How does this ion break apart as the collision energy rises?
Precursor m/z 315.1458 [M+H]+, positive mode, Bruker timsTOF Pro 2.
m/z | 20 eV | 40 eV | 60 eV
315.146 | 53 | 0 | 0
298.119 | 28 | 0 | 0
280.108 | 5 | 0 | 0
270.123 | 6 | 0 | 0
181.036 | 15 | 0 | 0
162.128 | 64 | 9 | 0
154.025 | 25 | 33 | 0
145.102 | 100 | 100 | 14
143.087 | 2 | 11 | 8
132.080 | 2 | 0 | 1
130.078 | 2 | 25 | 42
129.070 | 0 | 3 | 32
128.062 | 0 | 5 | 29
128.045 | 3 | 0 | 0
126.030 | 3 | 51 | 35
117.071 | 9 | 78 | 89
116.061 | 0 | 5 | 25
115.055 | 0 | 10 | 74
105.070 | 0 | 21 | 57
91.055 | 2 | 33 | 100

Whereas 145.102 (C11H13+) is the most intense fragment under gentle conditions, 91.055 (C7H7+) prevails under harsh ones.
- What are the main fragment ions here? 298.119 C16H16N3O3+; 181.036 C6H5N4O3+; 162.128 C11H16N+; 154.025 C5H4N3O3+; 145.102 C11H13+; 143.087 C11H11+; 130.078 C10H10+; 129.070 C10H9+
- Based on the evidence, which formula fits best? C16H18N4O3
- Can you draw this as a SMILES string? [nH]1c(=O)[nH]c(C(=O)N2CCc3ccccc3C2CC)c(N)c1=O
